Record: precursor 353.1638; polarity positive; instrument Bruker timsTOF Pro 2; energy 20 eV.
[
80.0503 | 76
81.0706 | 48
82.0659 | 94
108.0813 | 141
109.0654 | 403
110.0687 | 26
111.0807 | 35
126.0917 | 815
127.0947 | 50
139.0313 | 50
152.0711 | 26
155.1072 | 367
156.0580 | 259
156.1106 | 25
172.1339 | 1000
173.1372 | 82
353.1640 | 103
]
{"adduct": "[M+H]+", "neutral_mass": "352.1554", "formula": "C18H25ClN2O3", "fragments": "172.1339 C9H18NO2+; 156.0580 C8H11ClN+; 155.1072 C9H15O2+; 126.0917 C7H12NO+; 109.0654 C7H9O+; 108.0813 C7H10N+; 82.0659 C5H8N+; 80.0503 C5H6N+", "smiles": "CCOC1CC(NC(=O)NCCc2cccc(Cl)c2)C12CCCO2"}
